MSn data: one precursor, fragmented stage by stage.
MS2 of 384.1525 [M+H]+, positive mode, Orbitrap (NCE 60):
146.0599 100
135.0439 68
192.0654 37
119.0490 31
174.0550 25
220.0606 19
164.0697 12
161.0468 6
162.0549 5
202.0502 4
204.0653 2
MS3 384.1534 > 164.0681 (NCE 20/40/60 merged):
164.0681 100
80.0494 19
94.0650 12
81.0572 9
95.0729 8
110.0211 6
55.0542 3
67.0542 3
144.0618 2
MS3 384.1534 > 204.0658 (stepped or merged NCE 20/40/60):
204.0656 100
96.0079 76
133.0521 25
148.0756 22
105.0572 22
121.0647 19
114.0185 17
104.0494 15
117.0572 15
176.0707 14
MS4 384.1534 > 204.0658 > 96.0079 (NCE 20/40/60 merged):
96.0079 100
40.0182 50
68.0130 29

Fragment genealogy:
C18H21F3N3O3+ -(C11H12N2O3)-> C7H9F3N+
C18H21F3N3O3+ -(C7H11F3N2)-> C11H10NO3+ -(C7H8O)-> C4H2NO2+
Question: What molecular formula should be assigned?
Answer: C18H20F3N3O3
Question: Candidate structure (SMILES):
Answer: COc1ccc(-c2ocnc2C(=O)NCC2CCN(CC(F)(F)F)C2)cc1
Question: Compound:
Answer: 5-(4-methoxyphenyl)-N-{[1-(2,2,2-trifluoroethyl)pyrrolidin-3-yl]methyl}-1,3-oxazole-4-carboxamide
